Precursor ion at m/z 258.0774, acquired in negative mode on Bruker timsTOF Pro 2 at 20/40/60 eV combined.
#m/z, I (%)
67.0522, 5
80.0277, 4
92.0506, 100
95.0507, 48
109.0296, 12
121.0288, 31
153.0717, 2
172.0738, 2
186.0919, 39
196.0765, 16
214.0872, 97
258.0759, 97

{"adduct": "[M-H]-", "neutral_losses": "CO2 (carbon dioxide) to 214.0872", "formula": "C14H13NO4", "smiles": "Cc1cc(C)c(C(=O)Nc2cccc(C(=O)O)c2)o1"}
